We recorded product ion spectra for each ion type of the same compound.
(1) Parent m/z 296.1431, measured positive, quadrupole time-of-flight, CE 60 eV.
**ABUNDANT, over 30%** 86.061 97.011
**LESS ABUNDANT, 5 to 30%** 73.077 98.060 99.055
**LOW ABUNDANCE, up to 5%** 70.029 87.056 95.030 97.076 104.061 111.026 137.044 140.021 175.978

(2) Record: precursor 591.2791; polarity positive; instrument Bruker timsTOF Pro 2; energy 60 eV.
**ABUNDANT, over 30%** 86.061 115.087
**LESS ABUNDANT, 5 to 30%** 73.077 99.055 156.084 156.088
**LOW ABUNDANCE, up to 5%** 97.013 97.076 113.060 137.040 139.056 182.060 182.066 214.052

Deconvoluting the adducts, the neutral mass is 295.1358 from 296.1431 as [M+H]+, 295.1359 from 591.2791 as [2M+H]+.
Candidate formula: C14H21N3O2S. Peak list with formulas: from the [M+H]+ precursor, 99.055 C4H7N2O+, 98.060 C5H8NO+, 97.011 C5H5S+, 86.061 C4H8NO+, 73.077 C3H9N2+. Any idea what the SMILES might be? CC(CNC(=O)N1CCNC(=O)CC1)Cc1cccs1. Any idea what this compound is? N-[2-methyl-3-(thiophen-2-yl)propyl]-5-oxo-1,4-diazepane-1-carboxamide.
